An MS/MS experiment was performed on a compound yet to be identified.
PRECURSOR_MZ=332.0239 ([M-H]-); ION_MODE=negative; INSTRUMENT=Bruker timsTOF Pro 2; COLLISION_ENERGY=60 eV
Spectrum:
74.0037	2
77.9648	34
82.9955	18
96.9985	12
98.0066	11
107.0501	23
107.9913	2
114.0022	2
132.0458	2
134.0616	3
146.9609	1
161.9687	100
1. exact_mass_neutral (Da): 333.0305
2. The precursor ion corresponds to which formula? C13H12F2NO3S2-
3. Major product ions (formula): 161.9687 C4H4NO2S2-, 107.0501 C7H7O-, 77.9648 NO2S-
4. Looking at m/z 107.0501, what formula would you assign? C7H7O-
5. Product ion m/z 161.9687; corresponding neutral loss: C9H8F2O
6. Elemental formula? C13H13F2NO3S2
7. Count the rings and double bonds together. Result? 7
8. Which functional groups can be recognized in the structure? sulfonamide; benzene ring; thiophene
9. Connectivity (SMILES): Cc1ccc(OC(F)F)c(CNS(=O)(=O)c2ccsc2)c1
10. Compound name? N-{[2-(difluoromethoxy)-5-methylphenyl]methyl}thiophene-3-sulfonamide
